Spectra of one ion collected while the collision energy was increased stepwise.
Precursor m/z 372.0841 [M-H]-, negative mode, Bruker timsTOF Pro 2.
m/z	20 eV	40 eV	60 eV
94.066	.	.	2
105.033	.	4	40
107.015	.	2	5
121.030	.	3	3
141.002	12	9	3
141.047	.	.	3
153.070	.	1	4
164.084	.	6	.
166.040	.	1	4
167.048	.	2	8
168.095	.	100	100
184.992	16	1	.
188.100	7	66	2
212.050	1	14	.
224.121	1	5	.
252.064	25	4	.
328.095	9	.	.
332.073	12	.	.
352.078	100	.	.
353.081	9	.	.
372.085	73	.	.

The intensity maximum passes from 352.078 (C15H15FN3O4S-) at low energy to 168.095 (C8H11FN3-) at high energy.
Best-fit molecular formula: C15H17F2N3O4S
Structure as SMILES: CC(C)Cn1cc(NS(=O)(=O)c2cccc(C(=O)O)c2)c(C(F)F)n1
